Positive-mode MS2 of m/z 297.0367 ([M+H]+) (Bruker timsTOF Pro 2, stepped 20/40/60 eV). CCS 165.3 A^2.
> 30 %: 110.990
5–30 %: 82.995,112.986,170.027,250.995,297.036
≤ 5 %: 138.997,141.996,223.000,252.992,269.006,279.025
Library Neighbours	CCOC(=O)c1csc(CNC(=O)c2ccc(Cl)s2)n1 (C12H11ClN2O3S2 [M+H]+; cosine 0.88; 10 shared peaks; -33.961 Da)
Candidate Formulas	C12H12N2O3S2 (+1.7 ppm), C17H6F2O3 (+3.1 ppm), C6H14F2N2O5S2 (-6.1 ppm), C8H10ClFN4O5 (-10.0 ppm); 74 CHNOPSFCl formulas within 10 ppm
Formula	C12H12N2O3S2
Fragments	250.995 C10H7N2O2S2+, 170.027 C7H8NO2S+, 110.990 C5H3OS+, 82.995 C4H3S+
Groups	ester, amide, thiophene, thiazole
Smiles	CCOC(=O)c1csc(CNC(=O)c2ccsc2)n1
Name	ethyl 2-{[(thiophen-3-yl)formamido]methyl}-1,3-thiazole-4-carboxylate
